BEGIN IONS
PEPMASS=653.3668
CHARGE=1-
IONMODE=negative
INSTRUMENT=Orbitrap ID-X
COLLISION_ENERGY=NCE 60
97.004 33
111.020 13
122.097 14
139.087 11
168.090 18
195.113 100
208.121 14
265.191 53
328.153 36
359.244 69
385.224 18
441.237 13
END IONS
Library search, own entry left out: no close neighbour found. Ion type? [M+HCOO]-. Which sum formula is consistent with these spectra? C33H48N6O5. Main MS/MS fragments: 385.224 C21H29N4O3-; 265.191 C15H25N2O2-; 195.113 C10H15N2O2-; 122.097 C8H12N-; 111.020 C4H3N2O2-. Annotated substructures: amide; primary amine; benzene ring; piperidine. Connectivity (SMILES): CCC(C)C(NC(=O)C(CC1CCCCC1)NC(=O)c1ccno1)C(=O)NCc1cccc(C(=O)N2CCC(CN)CC2)c1.
